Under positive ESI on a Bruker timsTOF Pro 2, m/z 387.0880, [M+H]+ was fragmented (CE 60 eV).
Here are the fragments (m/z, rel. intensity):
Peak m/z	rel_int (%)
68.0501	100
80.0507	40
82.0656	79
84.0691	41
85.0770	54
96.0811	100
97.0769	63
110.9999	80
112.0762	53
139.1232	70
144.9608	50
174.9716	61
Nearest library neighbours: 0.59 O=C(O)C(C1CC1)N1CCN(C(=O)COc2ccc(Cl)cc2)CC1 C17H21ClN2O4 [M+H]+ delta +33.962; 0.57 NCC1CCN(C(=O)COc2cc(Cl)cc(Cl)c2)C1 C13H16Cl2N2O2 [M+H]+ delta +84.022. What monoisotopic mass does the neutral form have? 386.0800. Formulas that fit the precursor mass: C11H17F3N6O2S2 (+0.2 ppm), C17H20Cl2N2O4 (+1.8 ppm), C10H21F3N2O6S2 (+3.7 ppm), C19H10F4N4O (+4.3 ppm), C16H23Cl2F2O2P (+6.9 ppm); 188 CHNOPSFCl formulas within 10 ppm. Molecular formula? C17H20Cl2N2O4. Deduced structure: O=C(O)C(C1CC1)N1CCN(C(=O)COc2ccc(Cl)cc2Cl)CC1.
